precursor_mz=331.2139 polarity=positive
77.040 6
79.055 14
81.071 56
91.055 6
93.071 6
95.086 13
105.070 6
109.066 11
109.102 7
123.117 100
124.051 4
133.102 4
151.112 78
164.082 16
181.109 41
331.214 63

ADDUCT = [M+H]+
NEUTRAL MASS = 330.2056
CANDIDATE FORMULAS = C18H26N4O2 (+3.2 ppm), C15H30ClF3N2 (+5.0 ppm), C13H24F2N8 (-7.8 ppm), C23H26N2 (-9.0 ppm); 19 CHNOPSFCl formulas within 10 ppm
FORMULA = C18H26N4O2
FRAGMENTS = 181.109 C8H13N4O+; 164.082 C8H10N3O+; 151.112 C10H15O+; 123.117 C9H15+; 109.066 C7H9O+; 95.086 C7H11+; 81.071 C6H9+; 79.055 C6H7+
SMILES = CC(C)=CC1C(C(=O)NC2CCN(c3ncc[nH]c3=O)C2)C1(C)C
INSTRUMENT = Bruker timsTOF Pro 2
COLLISION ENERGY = 20/40/60 eV combined
CCS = 188.0
